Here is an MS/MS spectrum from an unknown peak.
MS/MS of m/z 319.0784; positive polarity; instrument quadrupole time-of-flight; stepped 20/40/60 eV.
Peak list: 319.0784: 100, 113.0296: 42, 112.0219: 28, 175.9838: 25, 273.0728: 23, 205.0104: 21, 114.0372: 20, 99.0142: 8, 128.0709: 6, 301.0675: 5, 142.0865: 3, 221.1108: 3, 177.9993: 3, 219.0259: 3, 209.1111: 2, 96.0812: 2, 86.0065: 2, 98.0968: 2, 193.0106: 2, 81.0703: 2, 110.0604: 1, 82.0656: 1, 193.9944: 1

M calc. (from [M+H]+): 319.0784 - 1.0073 = 318.0711 Da
Got 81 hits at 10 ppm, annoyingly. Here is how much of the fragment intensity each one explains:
C10H12F2N6O2S +0.2 ppm, 97%
C12H18N2O4S2 +1.0 ppm, 99%
C11H16FN4O2PS -1.4 ppm, 84%
C7H13F3N6O3S -3.4 ppm, 58%
C13H11FN6OS +3.8 ppm, 81%
Rather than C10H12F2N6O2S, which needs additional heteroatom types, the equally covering C12H18N2O4S2 is selected (+1.0 ppm, RDBE 5).
Proposed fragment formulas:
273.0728 C11H17N2O2S2+, loss of formic acid (or H2O + CO) (CH2O2)
205.0104 C6H9N2O2S2+, loss of C6H10O2
175.9838 C5H6NO2S2+, loss of C7H13NO2
113.0296 C5H7NS+, loss of C7H12NO4S
112.0219 C5H6NS+, loss of C7H13NO4S
Fragments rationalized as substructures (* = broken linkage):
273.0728 *C1CCC(C)N(S(=O)(=O)c2cnc(CC)s2)C1
205.0104 *CN(*)S(=O)(=O)c1cnc(CC)s1
175.9838 *S(=O)(=O)c1cnc(CC)s1
113.0296 *c1cnc(CC)s1
Note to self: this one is N1(S(=O)(=O)c2cnc(CC)s2)CC(C(=O)O)CCC1C, C12H18N2O4S2.
